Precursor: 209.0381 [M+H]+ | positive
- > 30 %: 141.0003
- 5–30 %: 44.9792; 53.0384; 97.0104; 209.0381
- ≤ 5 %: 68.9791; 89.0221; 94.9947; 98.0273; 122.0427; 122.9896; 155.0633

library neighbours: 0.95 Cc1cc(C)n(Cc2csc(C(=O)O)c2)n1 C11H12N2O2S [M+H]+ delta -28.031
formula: C9H8N2O2S
fragments: 141.0003 C6H5O2S+, 122.9896 C6H3OS+, 97.0104 C5H5S+, 94.9947 C5H3S+
class: Thiophene carboxylic acids and derivatives
groups: carboxylic acid; thiophene; pyrazole
smiles: c1ccn(Cc2csc(C(=O)O)c2)n1
instrument: Orbitrap ID-X
collision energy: stepped or merged NCE 15/20/60
